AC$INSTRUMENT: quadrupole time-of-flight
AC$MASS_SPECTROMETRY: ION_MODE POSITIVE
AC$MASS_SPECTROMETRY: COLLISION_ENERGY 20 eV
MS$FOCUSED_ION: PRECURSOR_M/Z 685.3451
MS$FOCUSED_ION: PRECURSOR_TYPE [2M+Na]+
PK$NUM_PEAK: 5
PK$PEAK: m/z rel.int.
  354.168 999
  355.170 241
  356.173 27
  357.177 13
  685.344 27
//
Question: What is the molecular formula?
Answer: C19H25NO4
Question: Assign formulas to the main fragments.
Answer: 354.168 C19H25NNaO4+
Question: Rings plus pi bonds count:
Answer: 8
